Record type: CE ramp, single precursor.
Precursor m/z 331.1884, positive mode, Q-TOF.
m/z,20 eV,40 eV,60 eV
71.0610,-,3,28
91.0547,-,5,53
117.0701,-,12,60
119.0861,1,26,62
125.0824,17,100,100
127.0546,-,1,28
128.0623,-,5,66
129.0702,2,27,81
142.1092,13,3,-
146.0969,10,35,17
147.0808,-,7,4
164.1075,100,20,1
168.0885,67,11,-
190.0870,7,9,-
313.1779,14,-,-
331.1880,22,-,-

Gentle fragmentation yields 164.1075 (C10H14NO+) as the main ion, while stronger fragmentation makes 125.0824 (C5H9N4+) the main ion.
ADDUCT: [M+H]+
FORMULA: C16H22N6O2
SMILES: CN(C)c1nnc(CNC(=O)N2CCc3ccccc3C2CO)[nH]1
